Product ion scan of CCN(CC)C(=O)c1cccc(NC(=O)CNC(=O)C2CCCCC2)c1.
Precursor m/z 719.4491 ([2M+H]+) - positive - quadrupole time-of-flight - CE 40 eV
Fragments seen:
W (up to 5%) at m/z 168.103 [C9H14NO2+].
M (5 to 30%) at m/z 287.141 [C16H19N2O3+].
S (over 30%) at m/z 193.135 [C11H17N2O+]; 250.156 [C13H20N3O2+]; 360.229 [C20H30N3O3+].
Collision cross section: 275.8
